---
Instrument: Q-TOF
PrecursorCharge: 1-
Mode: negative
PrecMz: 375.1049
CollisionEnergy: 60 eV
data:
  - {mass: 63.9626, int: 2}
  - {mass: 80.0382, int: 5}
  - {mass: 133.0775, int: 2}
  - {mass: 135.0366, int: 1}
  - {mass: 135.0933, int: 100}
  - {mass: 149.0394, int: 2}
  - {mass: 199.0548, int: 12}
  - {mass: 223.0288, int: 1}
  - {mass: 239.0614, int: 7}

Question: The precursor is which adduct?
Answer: [M-H]-
Question: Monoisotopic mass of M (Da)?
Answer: 376.1118
Question: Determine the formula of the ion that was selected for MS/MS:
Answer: C16H16FN6O2S-
Question: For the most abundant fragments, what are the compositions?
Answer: 199.0548 C8H11N2O2S-, 135.0933 C8H11N2-, 80.0382 C4H4N2-
Question: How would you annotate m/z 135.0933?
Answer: C8H11N2-
Question: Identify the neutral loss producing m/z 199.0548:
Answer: C8H5FN4
Question: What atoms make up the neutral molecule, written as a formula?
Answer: C16H17FN6O2S
Question: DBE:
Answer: 11
Question: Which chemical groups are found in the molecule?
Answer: aniline nitrogen; sulfonamide; benzene ring; imidazole; aryl fluoride
Question: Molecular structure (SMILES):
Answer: CC1CCCc2nc(S(=O)(=O)Nc3ncn(-c4ccc(F)cc4)n3)cn21
